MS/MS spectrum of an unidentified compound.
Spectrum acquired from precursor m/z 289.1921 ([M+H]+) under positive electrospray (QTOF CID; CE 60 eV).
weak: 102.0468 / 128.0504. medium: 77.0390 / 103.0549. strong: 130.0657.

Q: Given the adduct [M+H]+, what is the neutral mass? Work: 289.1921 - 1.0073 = 288.1848 Da.
We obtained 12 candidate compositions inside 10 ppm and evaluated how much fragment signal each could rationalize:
C10H24N8S +1.2 ppm, 8%
C17H24N2O2 +3.6 ppm, 100%
C12H22F2N6 -8.9 ppm, 9%
C10H21FN8O +9.0 ppm, 9%
Best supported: C17H24N2O2, mass error +3.6 ppm, RDBE 7.
Candidate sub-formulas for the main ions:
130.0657 C9H8N+, loss of C8H17NO2
128.0504 C9H6N+, loss of C8H19NO2
77.0390 C6H5+, loss of C11H20N2O2; phenyl
Rough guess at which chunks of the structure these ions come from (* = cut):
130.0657 *Cc1ccc2cc[nH]c2c1
128.0504 *Cc1ccc2cc[nH]c2c1
The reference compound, c1cc2cc[nH]c2cc1CN(C)CC(O)C1(O)CCCC1, has the formula C17H24N2O2.
